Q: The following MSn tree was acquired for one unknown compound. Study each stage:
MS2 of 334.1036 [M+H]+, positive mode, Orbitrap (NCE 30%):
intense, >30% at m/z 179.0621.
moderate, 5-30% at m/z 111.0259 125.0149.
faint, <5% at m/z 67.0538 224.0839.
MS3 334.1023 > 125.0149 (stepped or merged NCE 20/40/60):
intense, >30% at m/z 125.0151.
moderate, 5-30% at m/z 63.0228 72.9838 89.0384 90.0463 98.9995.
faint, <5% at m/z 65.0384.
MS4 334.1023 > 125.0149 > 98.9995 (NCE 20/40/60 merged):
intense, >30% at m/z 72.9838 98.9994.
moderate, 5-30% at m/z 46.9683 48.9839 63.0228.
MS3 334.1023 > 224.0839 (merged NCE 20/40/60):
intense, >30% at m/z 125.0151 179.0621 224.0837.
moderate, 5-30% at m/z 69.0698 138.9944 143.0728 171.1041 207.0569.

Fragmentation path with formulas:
C18H21ClNOS+ -(C11H15NOS)-> C7H6Cl+ -(C2H2)-> C5H4Cl+
C18H21ClNOS+ -(C6H6S)-> C12H15ClNO+
formula	C18H20ClNOS
smiles	O=C(NCCc1ccsc1)C1(c2ccc(Cl)cc2)CCCC1
